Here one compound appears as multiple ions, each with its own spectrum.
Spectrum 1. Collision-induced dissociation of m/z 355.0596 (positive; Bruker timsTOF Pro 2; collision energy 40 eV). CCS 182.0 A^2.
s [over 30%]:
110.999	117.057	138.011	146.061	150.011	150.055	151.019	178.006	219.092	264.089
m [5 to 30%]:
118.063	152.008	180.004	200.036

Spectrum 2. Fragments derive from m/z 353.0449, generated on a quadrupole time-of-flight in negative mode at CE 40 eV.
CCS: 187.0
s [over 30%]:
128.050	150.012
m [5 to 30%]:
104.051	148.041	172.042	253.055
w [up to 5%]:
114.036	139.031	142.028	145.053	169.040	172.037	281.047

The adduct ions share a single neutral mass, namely 354.0523 from 355.0596 as [M+H]+, 354.0522 from 353.0449 as [M-H]-.
Question: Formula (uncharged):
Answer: C17H11ClN4O3
Question: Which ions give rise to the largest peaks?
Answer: from the [M-H]- precursor, 148.041 C8H6NO2-, 104.051 C7H6N-
Question: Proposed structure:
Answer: c1c(NC(=O)c2cn(-c3cccc(Cl)c3)nn2)ccc2c1C(=O)OC2
Question: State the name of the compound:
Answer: 1-(3-chlorophenyl)-N-(3-oxo-1,3-dihydro-2-benzofuran-5-yl)-1H-1,2,3-triazole-4-carboxamide
